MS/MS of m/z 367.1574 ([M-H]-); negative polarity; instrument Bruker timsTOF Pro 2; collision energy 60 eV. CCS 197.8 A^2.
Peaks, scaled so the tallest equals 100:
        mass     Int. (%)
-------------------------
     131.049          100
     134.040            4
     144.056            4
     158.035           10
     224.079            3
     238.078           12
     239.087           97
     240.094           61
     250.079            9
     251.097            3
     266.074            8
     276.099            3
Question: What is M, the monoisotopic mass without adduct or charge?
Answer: 368.1649
Question: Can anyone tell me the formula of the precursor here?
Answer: C20H20FN4O2-
Question: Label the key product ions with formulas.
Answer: 266.074 C15H9FN3O-, 250.079 C15H9FN3-, 240.094 C14H11FN3-, 238.078 C14H9FN3-, 158.035 C8H4N3O-
Question: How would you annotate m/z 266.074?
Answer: C15H9FN3O-
Question: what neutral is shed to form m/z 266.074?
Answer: C5H11NO
Question: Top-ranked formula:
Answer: C20H21FN4O2
Question: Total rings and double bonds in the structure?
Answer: 12
Question: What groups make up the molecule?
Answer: amide, benzene ring, imidazole, aryl fluoride
Question: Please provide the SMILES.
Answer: CNC(=O)CCCC(=O)Nc1ccc2[nH]c(Cc3ccc(F)cc3)nc2c1
